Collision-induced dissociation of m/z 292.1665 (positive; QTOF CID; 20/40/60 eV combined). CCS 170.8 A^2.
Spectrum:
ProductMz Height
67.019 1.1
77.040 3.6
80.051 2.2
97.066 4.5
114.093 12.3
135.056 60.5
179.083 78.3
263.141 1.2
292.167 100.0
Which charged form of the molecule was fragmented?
[M+H]+
Calculate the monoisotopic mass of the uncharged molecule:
291.1583
Proposed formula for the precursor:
C15H22N3O3+
Top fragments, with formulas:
179.083 C9H11N2O2+; 135.056 C7H7N2O+; 114.093 C6H12NO+
The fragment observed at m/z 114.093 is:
C6H12NO+
How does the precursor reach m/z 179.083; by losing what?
C6H11NO
State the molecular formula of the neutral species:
C15H21N3O3
Equivalents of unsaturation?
7
Detected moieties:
amide, pyrazole
Deduced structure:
C1N(C(=O)c2n[nH]c3c2CC(C)OC3C)CC12CCCO2
So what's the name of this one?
rac-2-[(5R,7S)-5,7-dimethyl-1H,4H,5H,7H-pyrano[3,4-c]pyrazole-3-carbonyl]-5-oxa-2-azaspiro[3.4]octane
